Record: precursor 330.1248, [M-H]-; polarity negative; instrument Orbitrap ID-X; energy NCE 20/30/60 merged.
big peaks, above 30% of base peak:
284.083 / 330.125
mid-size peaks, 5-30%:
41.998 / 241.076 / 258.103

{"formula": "C20H17N3O2", "precursor_ion": "C20H16N3O2-", "neutral_losses": "C2H6O (ethanol) to 284.083", "groups": "carbamate, benzene ring, pyridine, indole", "smiles": "CCOC(=O)Nc1cccc(-c2nccc3c2[nH]c2ccccc23)c1"}
